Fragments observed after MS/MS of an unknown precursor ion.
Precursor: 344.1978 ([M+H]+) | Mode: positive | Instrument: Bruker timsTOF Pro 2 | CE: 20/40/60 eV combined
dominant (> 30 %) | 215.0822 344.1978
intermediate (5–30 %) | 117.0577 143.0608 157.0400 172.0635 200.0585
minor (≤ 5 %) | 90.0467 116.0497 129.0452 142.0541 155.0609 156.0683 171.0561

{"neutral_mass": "343.1896", "precursor_ion": "C19H26N3O3+", "fragments": "215.0822 C12H11N2O2+; 200.0585 C11H8N2O2+; 172.0635 C10H8N2O+; 155.0609 C10H7N2+; 143.0608 C9H7N2+", "formula": "C19H25N3O3", "rdbe": "9", "groups": "amide; methoxy; benzene ring; pyrazole", "smiles": "CCN(CC1CCOC1)C(=O)c1ccn(-c2cc(C)ccc2OC)n1"}
